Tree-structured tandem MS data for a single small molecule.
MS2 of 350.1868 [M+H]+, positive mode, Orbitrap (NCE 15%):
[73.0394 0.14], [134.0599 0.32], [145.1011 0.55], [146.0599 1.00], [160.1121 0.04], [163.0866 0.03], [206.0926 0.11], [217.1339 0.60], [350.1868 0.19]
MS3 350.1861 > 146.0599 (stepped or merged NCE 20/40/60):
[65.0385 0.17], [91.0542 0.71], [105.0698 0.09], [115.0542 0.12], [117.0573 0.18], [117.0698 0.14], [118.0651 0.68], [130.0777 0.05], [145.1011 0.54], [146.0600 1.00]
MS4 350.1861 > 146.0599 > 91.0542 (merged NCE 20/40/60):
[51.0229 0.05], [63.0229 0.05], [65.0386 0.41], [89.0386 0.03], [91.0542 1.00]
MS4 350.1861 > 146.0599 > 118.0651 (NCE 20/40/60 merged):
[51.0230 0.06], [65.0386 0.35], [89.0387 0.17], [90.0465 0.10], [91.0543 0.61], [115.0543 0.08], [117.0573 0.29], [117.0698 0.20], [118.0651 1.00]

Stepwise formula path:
C21H24N3O2+ -(C12H16N2O)-> C9H8NO+ -(C2HNO)-> C7H7+
C21H24N3O2+ -(C12H16N2O)-> C9H8NO+ -(CO)-> C8H8N+
Elemental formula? C21H23N3O2. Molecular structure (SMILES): O=C1Cc2cc(CNC(=O)NC3CCCCc4ccccc43)ccc2N1.
